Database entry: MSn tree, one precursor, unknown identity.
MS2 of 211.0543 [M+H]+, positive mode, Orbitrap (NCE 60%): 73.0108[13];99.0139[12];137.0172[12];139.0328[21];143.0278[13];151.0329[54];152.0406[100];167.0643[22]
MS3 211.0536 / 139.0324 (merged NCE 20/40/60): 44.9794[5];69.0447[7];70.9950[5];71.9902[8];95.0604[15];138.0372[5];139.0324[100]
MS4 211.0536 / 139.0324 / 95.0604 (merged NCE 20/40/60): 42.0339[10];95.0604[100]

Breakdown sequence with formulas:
C9H11N2O2S+, minus C3H4O2 gives C6H7N2S+, minus CS gives C5H7N2+
Proposed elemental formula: C9H10N2O2S
Molecular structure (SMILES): CCc1nc2sc(C)cn2c1C(=O)O
